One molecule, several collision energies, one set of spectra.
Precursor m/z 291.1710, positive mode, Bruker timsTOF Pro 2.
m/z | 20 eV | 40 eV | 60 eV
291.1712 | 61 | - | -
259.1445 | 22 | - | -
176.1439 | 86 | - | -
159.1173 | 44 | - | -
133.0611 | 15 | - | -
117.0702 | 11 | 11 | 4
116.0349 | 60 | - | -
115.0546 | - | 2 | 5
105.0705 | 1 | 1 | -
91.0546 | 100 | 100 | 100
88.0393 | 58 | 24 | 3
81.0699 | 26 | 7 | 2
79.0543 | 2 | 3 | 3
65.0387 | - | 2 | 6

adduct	[M+H]+
formula	C16H22N2O3
name	methyl N-({[(1-benzylcyclobutyl)methyl]carbamoyl}methyl)carbamate
smiles	COC(=O)NCC(=O)NCC1(Cc2ccccc2)CCC1
